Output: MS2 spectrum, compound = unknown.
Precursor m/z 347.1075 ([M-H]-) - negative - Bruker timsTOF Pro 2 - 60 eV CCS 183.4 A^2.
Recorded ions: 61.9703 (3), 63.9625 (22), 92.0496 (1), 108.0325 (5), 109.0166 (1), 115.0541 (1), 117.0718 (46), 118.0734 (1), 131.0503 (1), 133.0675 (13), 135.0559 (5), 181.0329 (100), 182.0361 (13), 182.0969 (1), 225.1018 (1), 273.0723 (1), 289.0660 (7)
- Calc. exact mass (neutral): 348.1144
- Formula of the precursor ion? C17H19N2O4S-
- Formula: C17H20N2O4S
- Total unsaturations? 9
- What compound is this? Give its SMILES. COCCn1cc(NS(=O)(=O)c2ccc3c(c2)CCC3)ccc1=O
